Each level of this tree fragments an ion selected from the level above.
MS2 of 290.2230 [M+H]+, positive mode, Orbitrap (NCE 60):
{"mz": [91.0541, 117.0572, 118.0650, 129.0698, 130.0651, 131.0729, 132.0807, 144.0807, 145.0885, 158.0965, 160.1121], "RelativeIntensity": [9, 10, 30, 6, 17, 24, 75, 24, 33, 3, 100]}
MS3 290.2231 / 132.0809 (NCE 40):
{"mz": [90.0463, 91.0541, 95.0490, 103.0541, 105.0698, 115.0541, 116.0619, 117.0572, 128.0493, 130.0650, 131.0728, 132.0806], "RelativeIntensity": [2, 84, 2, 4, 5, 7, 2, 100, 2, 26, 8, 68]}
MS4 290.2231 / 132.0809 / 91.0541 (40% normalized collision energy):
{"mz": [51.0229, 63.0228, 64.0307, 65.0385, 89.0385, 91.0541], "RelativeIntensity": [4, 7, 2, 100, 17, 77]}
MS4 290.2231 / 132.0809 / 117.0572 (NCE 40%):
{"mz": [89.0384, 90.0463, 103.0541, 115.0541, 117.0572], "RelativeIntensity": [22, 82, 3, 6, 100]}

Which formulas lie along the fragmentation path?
C17H28N3O+, minus C8H18N2O gives C9H10N+, minus C2H3N gives C7H7+
C17H28N3O+, minus C8H18N2O gives C9H10N+, minus CH3 gives C8H7N+
Formula:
C17H27N3O
Write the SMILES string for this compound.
CC(C)NC(=O)CCNC1CCCN(C)c2ccccc21
